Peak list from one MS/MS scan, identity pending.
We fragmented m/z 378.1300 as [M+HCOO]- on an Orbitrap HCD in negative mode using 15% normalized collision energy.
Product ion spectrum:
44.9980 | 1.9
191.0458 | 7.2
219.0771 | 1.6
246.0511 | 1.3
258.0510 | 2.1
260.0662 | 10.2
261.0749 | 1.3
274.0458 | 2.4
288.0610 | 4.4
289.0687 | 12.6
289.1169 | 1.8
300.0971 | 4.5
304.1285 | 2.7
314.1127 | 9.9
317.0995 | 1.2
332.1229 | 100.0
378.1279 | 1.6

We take [M+HCOO]-, so the intact neutral weighs 378.1300 - 44.9982 = 333.1318 Da.
At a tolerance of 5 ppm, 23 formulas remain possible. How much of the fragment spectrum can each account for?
C10H20N7O4P +1.1 ppm, 99%
C14H21F2N3O2S -1.4 ppm, 92%
C16H19N3O5 -2.0 ppm, 100%
C17H20FN3OS +2.1 ppm, 100%
Candidate C16H19N3O5 preferred (-2.0 ppm, RDBE 9); candidates such as C17H20FN3OS achieve the same coverage only with more heteroatom kinds.
Peak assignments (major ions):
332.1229 C16H18N3O5-, loss of formic acid from the adduct (CH2O2)
314.1127 C16H16N3O4-, loss of CH4O3
300.0971 C15H14N3O4-, loss of C2H6O3
289.0687 C13H11N3O5-, loss of C4H9O2
288.0610 C13H10N3O5-, loss of C4H10O2
260.0662 C12H10N3O4-, loss of C5H10O3
191.0458 C9H7N2O3-, loss of C8H13NO4
Proposed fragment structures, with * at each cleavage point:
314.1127 *C1(C(C)C)NC(=O)C(C)n2c1nc1c(c2=O)C=C(OC)C=CO1
300.0971 *C1=Cc2c(nc3n(c2=O)C(C)C(=O)NC3(O)C(C)C)OC=C1
289.0687 *C1(O)NC(=O)C(C)n2c1nc1c(c2=O)C=C(OC)C=CO1
288.0610 *C1(O)NC(=O)C(C)n2c1nc1c(c2=O)C=C(OC)C=CO1
Class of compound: Pyrimidines and pyrimidine derivatives
So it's COC1=Cc2c(nc3n(c2=O)C(C)C(=O)NC3(O)C(C)C)OC=C1, which fits C16H19N3O5.
